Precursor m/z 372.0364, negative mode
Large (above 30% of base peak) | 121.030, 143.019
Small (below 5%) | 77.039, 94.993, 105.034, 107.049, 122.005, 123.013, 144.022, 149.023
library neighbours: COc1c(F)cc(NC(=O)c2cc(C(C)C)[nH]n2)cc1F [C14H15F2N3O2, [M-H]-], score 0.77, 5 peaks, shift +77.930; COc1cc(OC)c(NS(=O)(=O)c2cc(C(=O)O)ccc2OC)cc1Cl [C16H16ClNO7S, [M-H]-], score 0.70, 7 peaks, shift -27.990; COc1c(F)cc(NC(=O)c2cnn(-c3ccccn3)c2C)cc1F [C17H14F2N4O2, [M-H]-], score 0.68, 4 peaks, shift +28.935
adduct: [M-H]-
candidate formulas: C15H13F2NO6S (+1.4 ppm), C8H8ClF4N9O2 (+3.0 ppm), C9H14F6N3O2PS (-3.2 ppm), C11H13F2NO11 (-5.3 ppm), C12H15Cl2F2N3O4 (+7.8 ppm); 158 CHNOPSFCl formulas within 10 ppm
formula: C15H13F2NO6S
precursor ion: C15H12F2NO6S-
smiles: c1cc(C(=O)O)cc(S(=O)(=O)Nc2cc(F)c(OC)c(F)c2)c1OC
instrument: Bruker timsTOF Pro 2
collision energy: 60 eV
ccs: 177.1
